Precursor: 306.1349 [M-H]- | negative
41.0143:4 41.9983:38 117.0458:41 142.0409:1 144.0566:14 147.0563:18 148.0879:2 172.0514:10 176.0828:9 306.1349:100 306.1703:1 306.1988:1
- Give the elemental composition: C17H17N5O
- What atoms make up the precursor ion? C17H16N5O-
- Fragment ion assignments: 176.0828 C9H10N3O-, 172.0514 C9H6N3O-, 147.0563 C8H7N2O-, 144.0566 C8H6N3-, 117.0458 C7H5N2-, 41.9983 CNO-
- Product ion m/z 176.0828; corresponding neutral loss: C8H6N2
- Can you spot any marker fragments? 41.9983 = cyanate
- Give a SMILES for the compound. Cc1cc(C(=O)NCc2nc3ccccc3[nH]2)nc(C2CC2)n1
- Instrument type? Orbitrap ID-X, MSn scans merged into one pseudo-MS2
- Which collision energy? merged NCE 20/40/45/60
